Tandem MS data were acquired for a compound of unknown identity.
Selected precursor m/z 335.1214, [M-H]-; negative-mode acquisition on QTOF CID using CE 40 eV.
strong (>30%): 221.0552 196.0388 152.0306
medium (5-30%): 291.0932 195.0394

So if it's [M-H]-, the molecule itself is 335.1214 + 1.0073 = 336.1287 Da.
Of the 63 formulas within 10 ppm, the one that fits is C17H18F2N2O3 (+0.4 ppm, RDBE 9).
My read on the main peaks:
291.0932 C15H13F2N2O2-, loss of C2H4O
221.0552 C11H7F2N2O-, loss of C6H10O2
195.0394 C9H5F2N2O-, loss of C8H12O2
152.0306 C8H4F2N-, loss of C9H13NO3
Substructure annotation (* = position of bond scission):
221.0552 *CC(*)NC(=O)c1cc2c(F)c(F)ccc2[nH]1
195.0394 *NC(=O)c1cc2c(F)c(F)ccc2[nH]1
152.0306 *c1cc2c(F)c(F)ccc2[nH]1
The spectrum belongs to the C17H18F2N2O3 compound O=C(NC1CC(O)C12CCOCC2)c1cc2c(F)c(F)ccc2[nH]1.
